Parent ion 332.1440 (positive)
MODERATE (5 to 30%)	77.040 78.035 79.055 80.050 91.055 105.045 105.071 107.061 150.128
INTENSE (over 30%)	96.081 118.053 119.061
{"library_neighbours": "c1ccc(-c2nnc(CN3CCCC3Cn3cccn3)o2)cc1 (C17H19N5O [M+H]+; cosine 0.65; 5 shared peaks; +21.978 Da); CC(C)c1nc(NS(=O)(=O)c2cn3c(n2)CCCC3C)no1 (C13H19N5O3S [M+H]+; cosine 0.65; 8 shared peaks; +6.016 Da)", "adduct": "[M+H]+", "neutral_mass": "331.1354", "formula": "C17H21N3O2S", "fragments": "119.061 C7H7N2+; 118.053 C7H6N2+; 96.081 C6H10N+; 91.055 C7H7+; 79.055 C6H7+", "smiles": "Cc1ncc(S(=O)(=O)N2CCCC3(CC=CCC3)C2)cc1C#N", "instrument": "Bruker timsTOF Pro 2", "collision_energy": "60 eV"}
